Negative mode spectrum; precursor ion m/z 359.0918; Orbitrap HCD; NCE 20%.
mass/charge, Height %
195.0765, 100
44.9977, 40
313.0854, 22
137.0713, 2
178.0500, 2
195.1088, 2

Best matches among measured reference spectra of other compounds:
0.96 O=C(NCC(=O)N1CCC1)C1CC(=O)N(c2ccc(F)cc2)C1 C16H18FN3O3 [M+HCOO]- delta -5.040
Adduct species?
[M+HCOO]-
Which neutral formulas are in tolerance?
C13H18N2O5S (-0.1 ppm), C9H14F4N6S (-0.3 ppm), C16H23ClS2 (+2.0 ppm), C10H16F2N2O7 (+3.3 ppm), C15H19ClO5 (+4.8 ppm); 29 CHNOPSFCl formulas within 5 ppm
What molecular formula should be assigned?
C13H18N2O5S
What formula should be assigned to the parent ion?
C14H19N2O7S-
What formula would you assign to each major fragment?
313.0854 C13H17N2O5S-
Please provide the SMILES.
COc1cn(CC(=O)NC2CCS(=O)(=O)C2)c(C)cc1=O
